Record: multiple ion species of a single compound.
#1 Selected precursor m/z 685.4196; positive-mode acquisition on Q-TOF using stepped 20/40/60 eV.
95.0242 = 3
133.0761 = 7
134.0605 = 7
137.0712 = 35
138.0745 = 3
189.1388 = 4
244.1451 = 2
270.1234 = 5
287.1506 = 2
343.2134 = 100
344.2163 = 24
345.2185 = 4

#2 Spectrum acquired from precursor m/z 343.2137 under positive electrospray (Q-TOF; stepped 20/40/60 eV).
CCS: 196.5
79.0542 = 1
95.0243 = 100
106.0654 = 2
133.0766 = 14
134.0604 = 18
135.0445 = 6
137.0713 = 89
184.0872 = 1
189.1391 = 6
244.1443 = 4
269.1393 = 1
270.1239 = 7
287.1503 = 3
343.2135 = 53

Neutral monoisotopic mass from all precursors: 342.2062 from 685.4196 as [2M+H]+; 342.2064 from 343.2137 as [M+H]+.
1. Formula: C19H26N4O2
2. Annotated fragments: from the [2M+H]+ precursor, 343.2134 C19H27N4O2+; 270.1234 C15H16N3O2+; 137.0712 C7H9N2O+; 134.0605 C8H8NO+; 133.0761 C8H9N2+
3. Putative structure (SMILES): CCC(C)NC(=O)c1ccc(NC(=O)c2ccn(C(C)C)n2)c(C)c1
